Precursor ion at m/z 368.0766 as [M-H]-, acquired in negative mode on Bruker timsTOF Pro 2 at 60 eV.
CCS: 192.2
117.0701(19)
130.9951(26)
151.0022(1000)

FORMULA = C20H16FNO3S
FRAGMENTS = 151.0022 C8H4FS-
SMILES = O=C(O)C1CN(C(=O)c2cc3cc(F)ccc3s2)CC1c1ccccc1
